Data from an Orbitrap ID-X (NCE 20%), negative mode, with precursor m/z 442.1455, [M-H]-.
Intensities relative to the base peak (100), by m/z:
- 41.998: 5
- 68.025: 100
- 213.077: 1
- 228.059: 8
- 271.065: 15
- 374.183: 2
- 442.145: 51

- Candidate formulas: C23H21N7OS (-0.1 ppm), C21H26N5O2PS (-3.9 ppm), C13H28F3N3O8S (-4.8 ppm); 106 CHNOPSFCl formulas within 5 ppm
- What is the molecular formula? C23H21N7OS
- Determine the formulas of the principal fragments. 271.065 C13H11N4OS-; 228.059 C12H10N3S-; 68.025 C2H2N3-
- Signature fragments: 41.998 = cyanate
- Enter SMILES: Cc1nn(C)c2nc(-c3cccs3)cc(C(=O)NCc3ccccc3Cn3cncn3)c12
